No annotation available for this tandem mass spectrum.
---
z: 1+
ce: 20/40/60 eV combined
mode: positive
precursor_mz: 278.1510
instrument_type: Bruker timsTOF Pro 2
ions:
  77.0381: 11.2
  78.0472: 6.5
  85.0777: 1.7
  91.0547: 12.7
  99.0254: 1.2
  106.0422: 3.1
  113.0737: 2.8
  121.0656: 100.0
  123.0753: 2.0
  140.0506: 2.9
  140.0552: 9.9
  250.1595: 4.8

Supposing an [M+H]+ ion, M works out to 278.1510 - 1.0073 = 277.1437 Da.
Tolerance 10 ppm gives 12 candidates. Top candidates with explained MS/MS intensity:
C14H19N3O3 +3.9 ppm, 84%
C12H21F2N3S +4.7 ppm, 84%
C8H20N7O2P +7.6 ppm, 83%
Coverage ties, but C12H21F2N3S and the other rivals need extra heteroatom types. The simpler C14H19N3O3 is right (+3.9 ppm; RDBE 7).
Interpretation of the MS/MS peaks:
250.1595 C13H20N3O2+, loss of carbon monoxide (CO)
121.0656 C8H9O+, loss of C6H11N3O2; methoxybenzyl
91.0547 C7H7+, loss of C7H13N3O3; benzyl/tropylium
78.0472 C6H6+, loss of C8H14N3O3
77.0381 C6H5+, loss of C8H15N3O3; phenyl
Likely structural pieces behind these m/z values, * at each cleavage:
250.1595 *CN(CCN*)CC(=O)NCc1ccc(OC)cc1
121.0656 *Cc1ccc(OC)cc1
91.0547 *Cc1ccc(*)cc1
78.0472 *c1ccc(*)cc1
Best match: COc1ccc(CNC(=O)CN2CCNC(=O)C2)cc1 [C14H19N3O3]
